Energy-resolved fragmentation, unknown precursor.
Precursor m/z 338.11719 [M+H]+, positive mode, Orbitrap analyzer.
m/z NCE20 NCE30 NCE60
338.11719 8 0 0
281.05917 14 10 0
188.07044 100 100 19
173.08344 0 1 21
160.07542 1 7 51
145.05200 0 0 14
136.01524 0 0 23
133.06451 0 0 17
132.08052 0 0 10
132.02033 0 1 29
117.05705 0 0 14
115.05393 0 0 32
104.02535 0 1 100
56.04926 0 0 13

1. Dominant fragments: 281.05917 C12H13N2O4S+, 188.07044 C11H10NO2+, 173.08344 C11H11NO+, 160.07542 C10H10NO+, 145.05200 C9H7NO+, 132.08052 C9H10N+, 117.05705 C8H7N+, 56.04926 C3H6N+
2. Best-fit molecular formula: C15H19N3O4S
3. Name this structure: N-cyclopropyl-4-(3-sulfamoylpyrrolidine-1-carbonyl)benzamide
4. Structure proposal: NS(=O)(=O)C1CCN(C(=O)c2ccc(C(=O)NC3CC3)cc2)C1
